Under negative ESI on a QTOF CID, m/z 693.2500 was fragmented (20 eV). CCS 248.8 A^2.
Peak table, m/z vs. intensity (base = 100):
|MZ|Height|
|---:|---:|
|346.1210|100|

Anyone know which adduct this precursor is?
[2M-H]-
Molecular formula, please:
C17H18FN3O4
Number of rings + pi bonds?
10
